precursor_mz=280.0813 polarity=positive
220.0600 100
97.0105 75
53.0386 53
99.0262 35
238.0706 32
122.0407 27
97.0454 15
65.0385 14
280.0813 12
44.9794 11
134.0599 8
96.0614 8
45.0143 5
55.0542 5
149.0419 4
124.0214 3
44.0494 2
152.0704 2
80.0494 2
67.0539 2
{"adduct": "[M+H-H2O]+", "neutral_mass": "297.0842", "formula": "C12H16BNO5S", "fragments": "238.0706 C10H13BNO3S+; 220.0600 C10H11BNO2S+; 122.0407 C5H5BNO2+; 99.0262 C5H7S+; 97.0454 C4H6BO2+; 97.0105 C5H5S+; 65.0385 C5H5+; 53.0386 C4H5+", "groups": "carboxylic acid; amide; thiophene", "smiles": "O=C(O)CC1CCC(NC(=O)Cc2cccs2)B(O)O1", "name": "Vaborbactam", "instrument": "Orbitrap ID-X, MSn scans merged into one pseudo-MS2", "collision_energy": "NCE 20/30/40/60 merged"}
